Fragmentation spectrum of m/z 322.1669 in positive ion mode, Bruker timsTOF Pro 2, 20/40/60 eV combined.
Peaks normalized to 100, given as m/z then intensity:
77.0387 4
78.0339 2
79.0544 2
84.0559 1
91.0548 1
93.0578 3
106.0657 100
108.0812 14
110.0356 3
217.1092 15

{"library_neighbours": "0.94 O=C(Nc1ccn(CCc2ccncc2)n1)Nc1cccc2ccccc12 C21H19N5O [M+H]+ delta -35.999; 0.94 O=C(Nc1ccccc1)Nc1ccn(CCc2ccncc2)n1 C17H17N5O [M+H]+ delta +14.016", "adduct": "[M+H]+", "neutral_mass": "321.1590", "formula": "C18H19N5O", "fragments": "217.1092 C11H13N4O+; 108.0812 C7H10N+; 106.0657 C7H8N+", "smiles": "Cc1ccc(NC(=O)Nc2ccn(CCc3ccncc3)n2)cc1"}
